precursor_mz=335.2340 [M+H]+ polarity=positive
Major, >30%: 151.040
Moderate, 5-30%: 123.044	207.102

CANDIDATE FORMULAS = C12H30N8OS (+1.2 ppm), C17H35O4P (-1.7 ppm), C19H30N2O3 (+3.2 ppm), C16H34N2O3S (-6.9 ppm), C16H32ClFN4 (-9.7 ppm); 16 CHNOPSFCl formulas within 10 ppm
FORMULA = C19H30N2O3
NAME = 1-{1-[3-methoxy-4-(2-methylpropoxy)benzoyl]piperidin-3-yl}ethan-1-amine
SMILES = COc1cc(C(=O)N2CCCC(C(C)N)C2)ccc1OCC(C)C
INSTRUMENT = Bruker timsTOF Pro 2
COLLISION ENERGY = 40 eV
CCS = 192.4
